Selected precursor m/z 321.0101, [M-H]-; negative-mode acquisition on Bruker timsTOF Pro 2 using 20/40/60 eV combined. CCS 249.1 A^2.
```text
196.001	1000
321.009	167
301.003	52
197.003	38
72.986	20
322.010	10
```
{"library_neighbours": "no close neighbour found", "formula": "C10H9F3N4OS2", "smiles": "Cc1ccsc1-c1nsc(NC(=O)NCC(F)(F)F)n1"}
